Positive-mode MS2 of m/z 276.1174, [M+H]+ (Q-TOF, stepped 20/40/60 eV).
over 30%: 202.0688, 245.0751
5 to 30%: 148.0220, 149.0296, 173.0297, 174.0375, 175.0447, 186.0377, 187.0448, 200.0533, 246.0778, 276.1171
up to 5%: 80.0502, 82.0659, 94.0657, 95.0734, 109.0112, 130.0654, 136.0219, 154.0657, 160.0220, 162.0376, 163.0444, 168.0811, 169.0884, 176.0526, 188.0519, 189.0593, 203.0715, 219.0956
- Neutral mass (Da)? 275.1092
- Any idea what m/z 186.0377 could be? C11H8NS+
- what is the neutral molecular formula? C14H17N3OS
- Index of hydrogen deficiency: 8
- Compound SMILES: C1CC(c2nc3ccccc3s2)CCN1C(=O)NC
- Which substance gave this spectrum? 4-(1,3-benzothiazol-2-yl)-N-methylpiperidine-1-carboxamide
